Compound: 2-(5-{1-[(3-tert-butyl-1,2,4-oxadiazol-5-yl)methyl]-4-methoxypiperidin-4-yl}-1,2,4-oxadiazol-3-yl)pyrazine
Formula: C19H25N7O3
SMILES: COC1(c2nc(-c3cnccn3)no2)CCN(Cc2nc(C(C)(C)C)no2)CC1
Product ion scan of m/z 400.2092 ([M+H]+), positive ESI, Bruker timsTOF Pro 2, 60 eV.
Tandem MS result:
intense [over 30%] at m/z 133.0519, 126.0922, 79.0302.
moderate [5 to 30%] at m/z 244.1203, 242.1045, 201.0782, 173.0829, 146.0723, 122.0608, 112.0768, 110.0611, 109.0658, 99.0816, 97.0659, 94.0664, 83.0502.
